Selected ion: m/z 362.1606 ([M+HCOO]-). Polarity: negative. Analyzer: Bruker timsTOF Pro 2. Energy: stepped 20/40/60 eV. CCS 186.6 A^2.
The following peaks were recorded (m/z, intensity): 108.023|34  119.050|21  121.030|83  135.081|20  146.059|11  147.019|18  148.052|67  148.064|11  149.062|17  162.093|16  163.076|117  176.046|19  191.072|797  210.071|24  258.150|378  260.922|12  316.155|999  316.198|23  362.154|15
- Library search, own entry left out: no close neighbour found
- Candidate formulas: C18H23NO4 (-1.0 ppm), C13H24ClN5O2 (+1.7 ppm), C16H28FNS2 (-7.3 ppm), C14H19N7O2 (+7.5 ppm); 27 CHNOPSFCl formulas within 10 ppm
- Neutral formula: C18H23NO4
- SMILES: CC1(C)CC(=O)Oc2ccc(OCC(=O)NC3CCCC3)cc21
